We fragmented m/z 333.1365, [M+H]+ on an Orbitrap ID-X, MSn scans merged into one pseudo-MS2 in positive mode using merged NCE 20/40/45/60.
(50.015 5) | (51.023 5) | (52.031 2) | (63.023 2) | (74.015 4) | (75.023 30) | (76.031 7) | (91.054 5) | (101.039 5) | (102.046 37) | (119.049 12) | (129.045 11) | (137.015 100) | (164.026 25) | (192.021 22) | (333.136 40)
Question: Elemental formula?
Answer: C18H21ClN2O2
Question: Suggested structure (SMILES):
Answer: Clc1ccc(-c2nc(CN3CCOC4CCCCC43)co2)cc1
